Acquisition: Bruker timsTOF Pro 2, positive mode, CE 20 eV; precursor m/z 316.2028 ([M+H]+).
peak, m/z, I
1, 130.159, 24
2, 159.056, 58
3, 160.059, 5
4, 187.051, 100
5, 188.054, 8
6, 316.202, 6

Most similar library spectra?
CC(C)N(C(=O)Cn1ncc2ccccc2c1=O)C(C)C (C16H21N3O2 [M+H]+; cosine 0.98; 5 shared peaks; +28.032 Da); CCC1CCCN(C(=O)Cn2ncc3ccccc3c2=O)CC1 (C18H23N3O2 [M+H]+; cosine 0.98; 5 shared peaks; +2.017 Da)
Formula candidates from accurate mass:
C18H25N3O2 (+2.7 ppm), C8H23F2N9O2 (+4.0 ppm), C15H29ClF3N (+4.6 ppm), C13H25F4N3O (+6.8 ppm), C13H23F2N7 (-8.8 ppm); 18 CHNOPSFCl formulas within 10 ppm
Write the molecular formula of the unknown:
C18H25N3O2
Identify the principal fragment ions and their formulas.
187.051 C10H7N2O2+, 159.056 C9H7N2O+, 130.159 C8H20N+
Structure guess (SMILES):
CC(C)CN(CC(C)C)C(=O)Cn1ncc2ccccc2c1=O
